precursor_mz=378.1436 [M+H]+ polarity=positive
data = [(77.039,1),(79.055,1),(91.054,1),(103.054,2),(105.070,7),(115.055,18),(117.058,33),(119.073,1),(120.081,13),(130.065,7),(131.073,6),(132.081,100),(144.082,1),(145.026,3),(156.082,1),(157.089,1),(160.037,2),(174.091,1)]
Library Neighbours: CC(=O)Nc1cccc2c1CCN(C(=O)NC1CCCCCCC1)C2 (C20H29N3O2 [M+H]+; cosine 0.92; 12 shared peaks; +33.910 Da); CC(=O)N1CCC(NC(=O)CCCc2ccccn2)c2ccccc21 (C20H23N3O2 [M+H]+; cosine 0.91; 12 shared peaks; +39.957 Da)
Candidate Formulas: C13H24Cl2F3N5 (+0.6 ppm), C21H22ClF2NO (+1.4 ppm), C19H18F3N3O2 (+3.2 ppm); 104 CHNOPSFCl formulas within 10 ppm
Formula: C19H18F3N3O2
Fragments: 132.081 C9H10N+, 117.058 C8H7N+, 115.055 C9H7+
Smiles: CC(=O)Nc1cccc2c1CCN(C(=O)Nc1ccc(C(F)(F)F)cc1)C2
Instrument: Bruker timsTOF Pro 2
Collision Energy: 60 eV
Ccs: 187.0
